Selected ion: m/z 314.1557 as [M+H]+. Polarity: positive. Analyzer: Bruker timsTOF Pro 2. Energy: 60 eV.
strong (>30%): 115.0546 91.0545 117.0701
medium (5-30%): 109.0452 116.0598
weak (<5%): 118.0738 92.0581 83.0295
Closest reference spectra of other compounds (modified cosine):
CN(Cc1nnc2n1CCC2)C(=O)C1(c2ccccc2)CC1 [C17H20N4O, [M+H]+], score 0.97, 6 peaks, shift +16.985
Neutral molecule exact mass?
313.1478
What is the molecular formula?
C19H20FNO2
Main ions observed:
117.0701 C9H9+, 115.0546 C9H7+, 109.0452 C7H6F+, 91.0545 C7H7+
Which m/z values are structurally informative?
109.0452 = fluorobenzyl; 91.0545 = benzyl/tropylium
SMILES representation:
O=C(NC(CO)Cc1ccc(F)cc1)C1(c2ccccc2)CC1
